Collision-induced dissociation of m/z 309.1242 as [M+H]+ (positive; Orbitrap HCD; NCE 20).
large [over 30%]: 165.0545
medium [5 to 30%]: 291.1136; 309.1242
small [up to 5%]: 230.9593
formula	C18H16N2O3
name	3,5-dimethoxy-N-(8-quinolinyl)benzamide
smiles	COc1cc(OC)cc(C(=O)Nc2cccc3cccnc23)c1
